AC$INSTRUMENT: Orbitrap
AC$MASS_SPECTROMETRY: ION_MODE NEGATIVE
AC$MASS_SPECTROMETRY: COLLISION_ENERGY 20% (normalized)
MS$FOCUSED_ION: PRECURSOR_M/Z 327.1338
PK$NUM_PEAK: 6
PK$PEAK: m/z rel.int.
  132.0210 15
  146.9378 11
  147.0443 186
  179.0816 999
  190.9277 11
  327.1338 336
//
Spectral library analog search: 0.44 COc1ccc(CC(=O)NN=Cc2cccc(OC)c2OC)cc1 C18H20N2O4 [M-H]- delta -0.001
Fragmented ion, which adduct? [M-H]-
Neutral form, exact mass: 328.1423
Elemental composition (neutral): C18H20N2O4
Proposed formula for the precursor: C18H19N2O4-
What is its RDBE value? 10
Q: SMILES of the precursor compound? C(C(=O)NNC(=O)Cc1ccc(OC)cc1)c1ccc(OC)cc1
